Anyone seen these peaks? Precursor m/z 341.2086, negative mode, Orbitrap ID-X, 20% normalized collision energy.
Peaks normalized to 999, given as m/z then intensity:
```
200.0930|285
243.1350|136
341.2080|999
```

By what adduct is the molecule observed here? [M-H]-
Monoisotopic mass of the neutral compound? 342.2168
Elemental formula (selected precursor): C18H25N6O-
Key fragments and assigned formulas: 243.1350 C12H15N6-; 200.0930 C10H10N5-
m/z 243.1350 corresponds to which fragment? C12H15N6-
The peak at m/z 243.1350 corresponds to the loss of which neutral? C6H10O
Give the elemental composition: C18H26N6O
Total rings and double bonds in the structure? 9
Functional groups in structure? amide, pyridine
SMILES: CCC(CC)C(=O)NCCNc1ccc(Nc2cccc(C)n2)nn1
